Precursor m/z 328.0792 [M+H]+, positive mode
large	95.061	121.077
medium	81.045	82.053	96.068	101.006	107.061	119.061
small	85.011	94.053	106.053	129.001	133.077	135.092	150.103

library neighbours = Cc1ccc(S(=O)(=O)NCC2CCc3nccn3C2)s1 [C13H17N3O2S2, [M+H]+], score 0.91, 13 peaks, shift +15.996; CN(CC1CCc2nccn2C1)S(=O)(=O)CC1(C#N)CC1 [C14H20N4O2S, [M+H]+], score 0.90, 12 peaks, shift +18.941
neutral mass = 327.0711
candidate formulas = C15H12F3NO4 (+0.2 ppm), C7H16F3N3O6S (+2.2 ppm), C13H17N3O3S2 (+2.4 ppm), C12H14ClN5O4 (-4.6 ppm), C9H17ClF3NO6 (+7.0 ppm); 74 CHNOPSFCl formulas within 10 ppm
formula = C13H17N3O3S2
smiles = COc1ccsc1S(=O)(=O)NCC1CCc2nccn2C1
instrument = Bruker timsTOF Pro 2
collision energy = 60 eV
ccs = 169.9
